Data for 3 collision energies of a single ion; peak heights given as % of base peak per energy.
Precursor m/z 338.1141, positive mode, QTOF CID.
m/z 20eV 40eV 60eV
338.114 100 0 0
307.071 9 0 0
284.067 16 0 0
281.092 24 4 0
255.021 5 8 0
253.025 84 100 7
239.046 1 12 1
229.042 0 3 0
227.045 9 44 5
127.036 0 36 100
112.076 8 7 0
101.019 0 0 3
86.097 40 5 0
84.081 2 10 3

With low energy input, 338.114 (C16H18F2N3OS+) is the prominent product ion; with high energy input, 127.036 (C7H5F2+) is.
Adduct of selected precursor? [M+H]+. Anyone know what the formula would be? C16H17F2N3OS. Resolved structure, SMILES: c1(NC(=O)N(C)CC2CC2)ncc(Cc2c(F)cccc2F)s1. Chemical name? 3-(cyclopropylmethyl)-1-{5-[(2,6-difluorophenyl)methyl]-1,3-thiazol-2-yl}-3-methylurea.
